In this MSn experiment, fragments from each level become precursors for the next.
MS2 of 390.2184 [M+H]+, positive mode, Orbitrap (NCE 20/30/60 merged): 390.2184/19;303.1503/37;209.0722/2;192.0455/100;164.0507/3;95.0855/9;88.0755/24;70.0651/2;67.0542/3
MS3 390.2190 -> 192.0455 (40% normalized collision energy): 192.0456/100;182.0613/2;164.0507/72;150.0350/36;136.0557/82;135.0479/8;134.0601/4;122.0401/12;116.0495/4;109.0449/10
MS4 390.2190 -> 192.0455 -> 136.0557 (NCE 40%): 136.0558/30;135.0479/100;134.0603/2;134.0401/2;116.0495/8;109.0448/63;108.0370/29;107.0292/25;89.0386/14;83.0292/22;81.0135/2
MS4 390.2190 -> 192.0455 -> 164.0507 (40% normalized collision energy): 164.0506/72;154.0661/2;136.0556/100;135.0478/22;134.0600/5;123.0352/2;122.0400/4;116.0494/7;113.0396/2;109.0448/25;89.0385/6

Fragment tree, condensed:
C21H29FN3O3+ -(C11H22N2O)-> C10H7FNO2+ -(C2O2)-> C8H7FN+
C21H29FN3O3+ -(C11H22N2O)-> C10H7FNO2+ -(CO)-> C9H7FNO+
FORMULA: C21H28FN3O3
SMILES: O=C1CCc2cc(C(=O)NCC3(N4CCOCC4)CCCCC3)c(F)cc2N1
